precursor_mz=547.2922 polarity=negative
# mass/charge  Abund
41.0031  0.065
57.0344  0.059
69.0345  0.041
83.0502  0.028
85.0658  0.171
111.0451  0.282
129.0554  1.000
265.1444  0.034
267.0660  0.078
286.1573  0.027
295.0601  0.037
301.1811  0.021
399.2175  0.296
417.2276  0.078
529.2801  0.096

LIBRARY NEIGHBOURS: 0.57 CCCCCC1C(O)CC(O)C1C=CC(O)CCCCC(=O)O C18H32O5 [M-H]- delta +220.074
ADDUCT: [M-H]-
NEUTRAL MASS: 548.2985
CANDIDATE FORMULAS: C19H47Cl2N10O2P (-0.6 ppm), C31H40N4O5 (-0.7 ppm), C30H44O9 (+1.7 ppm), C32H44N4S2 (-2.3 ppm); 133 CHNOPSFCl formulas within 5 ppm
FORMULA: C30H44O9
FRAGMENTS: 529.2801 C30H41O8-; 399.2175 C24H31O5-; 129.0554 C6H9O3-; 111.0451 C6H7O2-; 85.0658 C5H9O-
CLASS: Prenol lipids
SMILES: CC(CC(=O)CC(C)(O)C1CC(=O)C2(C)C3=C(C(=O)C(O)C12C)C1(C)CCC(O)C(C)(C)C1CC3O)C(=O)O
NAME: 20-Hydroxylganoderic acid G
MAIN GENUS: Ganoderma
INSTRUMENT: Orbitrap ID-X, MSn scans merged into one pseudo-MS2
COLLISION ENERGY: stepped or merged NCE 15/20/30/40/60
